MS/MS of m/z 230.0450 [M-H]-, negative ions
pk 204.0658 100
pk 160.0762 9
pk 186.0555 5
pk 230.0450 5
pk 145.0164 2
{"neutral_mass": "231.0532", "formula": "C12H9NO4", "precursor_ion": "C12H8NO4-", "fragments": "186.0555 C11H8NO2-", "neutral_losses": "CO2 (carbon dioxide) to 186.0555", "smiles": "C=CCN1C(=O)c2ccc(C(=O)O)cc2C1=O", "instrument": "Orbitrap ID-X", "collision_energy": "NCE 20%"}
